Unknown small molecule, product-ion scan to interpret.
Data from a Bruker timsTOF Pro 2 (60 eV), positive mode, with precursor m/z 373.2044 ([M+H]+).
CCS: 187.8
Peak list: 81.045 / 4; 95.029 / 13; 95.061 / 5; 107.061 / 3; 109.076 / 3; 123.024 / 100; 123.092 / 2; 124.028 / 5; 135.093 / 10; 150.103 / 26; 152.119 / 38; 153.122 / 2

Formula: C20H25FN4O2
Groups: amide, benzene ring, piperidine, pyrazole, aryl fluoride
Smiles: CC(C)C(NC(=O)c1ccccc1F)C(=O)N1CCC(c2ccn[nH]2)CC1
